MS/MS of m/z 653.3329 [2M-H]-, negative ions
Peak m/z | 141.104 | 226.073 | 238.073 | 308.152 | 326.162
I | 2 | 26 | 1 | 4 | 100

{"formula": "C17H21N5O2", "fragments": "326.162 C17H20N5O2-; 308.152 C17H18N5O-; 226.073 C11H8N5O-", "name": "6-{[3-hydroxy-2-(propan-2-yl)propyl]amino}-1-phenyl-1H,4H,5H-pyrazolo[3,4-d]pyrimidin-4-one", "smiles": "CC(C)C(CO)CNc1nc2c(cnn2-c2ccccc2)c(=O)[nH]1", "instrument": "Bruker timsTOF Pro 2", "collision_energy": "60 eV", "ccs": "265.0"}
